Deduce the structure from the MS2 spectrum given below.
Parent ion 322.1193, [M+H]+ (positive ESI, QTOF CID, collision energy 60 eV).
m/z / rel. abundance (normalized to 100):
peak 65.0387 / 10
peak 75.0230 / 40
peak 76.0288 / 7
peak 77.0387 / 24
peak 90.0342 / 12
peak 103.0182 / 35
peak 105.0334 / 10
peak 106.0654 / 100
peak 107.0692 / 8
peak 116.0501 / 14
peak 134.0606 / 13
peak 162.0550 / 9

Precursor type [M+H]+; M(neutral) = 322.1193 - 1.0073 = 321.1120 Da.
52 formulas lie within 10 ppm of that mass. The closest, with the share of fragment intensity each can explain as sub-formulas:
C11H15N9OS 0.0 ppm, 98%
C15H16FN3O4 -1.4 ppm, 98%
C18H15N3O3 +2.1 ppm, 98%
C13H16ClN7O +4.8 ppm, 98%
C12H16N7O2P +5.3 ppm, 98%
Candidate C18H15N3O3 preferred (+2.1 ppm, RDBE 13); candidates such as C11H15N9OS achieve the same coverage only with more heteroatom kinds.
Fragment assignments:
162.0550 C9H8NO2+, loss of C9H8N2O
134.0606 C8H8NO+, loss of C10H8N2O2
116.0501 C8H6N+, loss of C10H10N2O3
106.0654 C7H8N+, loss of C11H8N2O3
105.0334 C7H5O+, loss of C11H11N3O2; benzoyl
103.0182 C7H3O+, loss of C11H13N3O2
90.0342 C6H4N+, loss of C12H12N2O3
77.0387 C6H5+, loss of C12H11N3O3; phenyl
75.0230 C6H3+, loss of C12H13N3O3
Substructure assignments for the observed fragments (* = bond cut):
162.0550 *C(=O)c1cccc(C(=O)NC)c1
134.0606 *c1cccc(C(=O)NC)c1
77.0387 *c1ccccc1
75.0230 *c1ccccc1
The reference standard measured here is N1-methyl-N3-(5-phenyl-1,2-oxazol-3-yl)benzene-1,3-dicarboxamide, C18H15N3O3, c1(-c2cc(NC(=O)c3cccc(C(=O)NC)c3)no2)ccccc1.
